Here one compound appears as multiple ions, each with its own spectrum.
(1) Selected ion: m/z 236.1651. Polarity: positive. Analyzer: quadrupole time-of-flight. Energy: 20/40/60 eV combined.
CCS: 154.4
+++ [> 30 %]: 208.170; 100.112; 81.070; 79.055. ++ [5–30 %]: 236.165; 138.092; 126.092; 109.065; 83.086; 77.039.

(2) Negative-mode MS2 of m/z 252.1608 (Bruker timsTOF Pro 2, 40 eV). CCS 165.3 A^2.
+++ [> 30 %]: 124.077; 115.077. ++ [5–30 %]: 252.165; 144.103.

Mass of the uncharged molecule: 253.1684 from 236.1651 as [M+H-H2O]+; 253.1681 from 252.1608 as [M-H]-.
1. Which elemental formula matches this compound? C14H23NO3
2. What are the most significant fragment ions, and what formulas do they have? from the [M+H-H2O]+ precursor, 208.170 C13H22NO+; 138.092 C8H12NO+; 100.112 C6H14N+; 81.070 C6H9+; 79.055 C6H7+
3. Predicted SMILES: CCC(CC)(CNC(=O)C1CC=CCC1)C(=O)O
4. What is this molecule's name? 2-{[(cyclohex-3-en-1-yl)formamido]methyl}-2-ethylbutanoic acid
